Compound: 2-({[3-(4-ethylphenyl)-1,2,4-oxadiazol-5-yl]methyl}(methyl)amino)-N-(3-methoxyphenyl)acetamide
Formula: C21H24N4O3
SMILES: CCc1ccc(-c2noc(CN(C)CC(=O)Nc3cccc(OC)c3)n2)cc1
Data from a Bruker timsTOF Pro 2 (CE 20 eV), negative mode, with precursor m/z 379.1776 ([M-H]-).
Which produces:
| 107.039 | 5 |,
| 122.060 | 83 | C7H8NO-,
| 125.035 | 100 |,
| 164.071 | 28 | C9H10NO2-,
| 193.098 | 52 | C10H13N2O2-,
| 205.098 | 10 | C11H13N2O2-,
| 214.100 | 5 | C12H12N3O-,
| 220.109 | 12 |,
| 379.178 | 64 | C21H23N4O3-
